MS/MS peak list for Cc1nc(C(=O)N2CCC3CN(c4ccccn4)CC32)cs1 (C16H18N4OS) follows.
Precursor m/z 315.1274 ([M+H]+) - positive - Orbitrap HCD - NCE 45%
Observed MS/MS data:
msms <- data.frame(mass_to_charge = c(79.0540, 95.0602, 96.0807, 107.0602, 126.0007, 144.0113, 145.0760, 147.0915, 155.0272, 173.1074, 188.1183, 193.0794, 209.0747, 221.0746, 297.1172, 315.1276),
  intensity = c(3, 8, 3, 31, 57, 100, 8, 3, 6, 69, 7, 9, 3, 18, 20, 25))
